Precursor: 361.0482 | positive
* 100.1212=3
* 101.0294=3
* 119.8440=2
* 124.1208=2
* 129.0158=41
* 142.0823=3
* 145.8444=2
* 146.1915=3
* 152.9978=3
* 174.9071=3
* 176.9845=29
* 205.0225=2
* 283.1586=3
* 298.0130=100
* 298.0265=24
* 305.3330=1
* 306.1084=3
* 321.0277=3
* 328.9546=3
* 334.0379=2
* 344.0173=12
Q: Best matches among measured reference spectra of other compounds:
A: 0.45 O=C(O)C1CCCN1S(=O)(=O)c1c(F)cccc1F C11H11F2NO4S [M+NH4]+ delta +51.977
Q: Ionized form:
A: [M+NH4]+
Q: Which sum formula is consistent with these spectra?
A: C11H9F4NO5S
Q: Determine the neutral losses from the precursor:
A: H3N (ammonia from the adduct) to 344.0173
Q: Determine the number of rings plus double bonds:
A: 6
Q: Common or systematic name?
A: (2S)-1-[2-fluoro-6-(trifluoromethoxy)benzenesulfonyl]azetidine-2-carboxylic acid
Q: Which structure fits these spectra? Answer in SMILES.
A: O=C(O)C1CCN1S(=O)(=O)c1c(F)cccc1OC(F)(F)F
Q: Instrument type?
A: Bruker timsTOF Pro 2
Q: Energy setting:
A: 20/40/60 eV combined
Q: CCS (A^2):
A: 238.2
